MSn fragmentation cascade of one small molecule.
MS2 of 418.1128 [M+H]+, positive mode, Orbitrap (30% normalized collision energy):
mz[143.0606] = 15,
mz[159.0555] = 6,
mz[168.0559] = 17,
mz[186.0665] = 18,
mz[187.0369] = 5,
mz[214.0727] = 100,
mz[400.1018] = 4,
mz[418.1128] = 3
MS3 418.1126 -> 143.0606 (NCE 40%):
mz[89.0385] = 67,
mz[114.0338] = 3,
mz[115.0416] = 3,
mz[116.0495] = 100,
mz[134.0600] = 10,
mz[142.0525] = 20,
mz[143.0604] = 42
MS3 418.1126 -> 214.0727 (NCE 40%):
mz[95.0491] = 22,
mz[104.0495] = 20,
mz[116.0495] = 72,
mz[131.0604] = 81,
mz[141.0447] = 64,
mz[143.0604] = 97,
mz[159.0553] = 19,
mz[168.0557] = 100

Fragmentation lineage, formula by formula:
C19H15F3N5O3+ -(C9H7F3O2)-> C10H8N5O+
Q: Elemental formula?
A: C19H14F3N5O3
Q: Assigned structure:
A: O=c1c2nnn(-c3ccccc3)c2ncn1CC(O)c1ccc(OC(F)(F)F)cc1
